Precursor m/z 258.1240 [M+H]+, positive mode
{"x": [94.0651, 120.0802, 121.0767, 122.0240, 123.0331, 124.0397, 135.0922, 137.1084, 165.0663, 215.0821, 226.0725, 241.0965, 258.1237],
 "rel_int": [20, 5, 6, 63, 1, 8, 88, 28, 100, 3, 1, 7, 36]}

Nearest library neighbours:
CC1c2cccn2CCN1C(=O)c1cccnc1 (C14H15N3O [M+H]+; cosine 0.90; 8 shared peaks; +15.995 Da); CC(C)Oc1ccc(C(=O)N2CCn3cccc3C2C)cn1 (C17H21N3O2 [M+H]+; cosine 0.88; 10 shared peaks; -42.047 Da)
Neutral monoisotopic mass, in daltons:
257.1164
Predicted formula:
C14H15N3O2
Putative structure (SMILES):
c1cc2n(c1)CCN(C(=O)c1ccc(O)nc1)C2C
Which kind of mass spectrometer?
Bruker timsTOF Pro 2
Collision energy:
20 eV
CCS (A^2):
165.6
